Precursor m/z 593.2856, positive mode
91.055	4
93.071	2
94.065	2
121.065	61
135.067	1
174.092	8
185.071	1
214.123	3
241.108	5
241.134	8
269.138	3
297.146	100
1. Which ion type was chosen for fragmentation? [2M+H]+
2. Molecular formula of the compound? C15H16N6O
3. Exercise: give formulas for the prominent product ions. 297.146 C15H17N6O+; 174.092 C11H12NO+; 121.065 C8H9O+
4. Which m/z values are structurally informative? 91.055 = benzyl/tropylium
5. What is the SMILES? c1(N(Cc2ccccc2OC)C2CC2)ccc2nnnn2n1
6. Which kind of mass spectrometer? Bruker timsTOF Pro 2
7. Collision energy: 40 eV
8. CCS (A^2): 261.0
